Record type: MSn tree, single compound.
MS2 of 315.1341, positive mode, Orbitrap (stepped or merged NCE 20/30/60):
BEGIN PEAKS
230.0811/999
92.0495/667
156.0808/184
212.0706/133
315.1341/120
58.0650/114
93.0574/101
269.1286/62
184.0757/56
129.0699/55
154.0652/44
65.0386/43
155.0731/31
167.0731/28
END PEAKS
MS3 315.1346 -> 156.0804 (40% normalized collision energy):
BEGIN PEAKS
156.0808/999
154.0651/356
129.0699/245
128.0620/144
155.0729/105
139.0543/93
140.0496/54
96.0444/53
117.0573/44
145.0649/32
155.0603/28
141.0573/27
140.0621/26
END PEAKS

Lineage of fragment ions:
C17H19N2O4+ -(C6H9NO4)-> C11H10N+
ADDUCT	[M+H]+
FORMULA	C17H18N2O4
SMILES	C(C)(C)(NC(=O)c1cccc(OCc2cccnc2)c1)C(=O)O
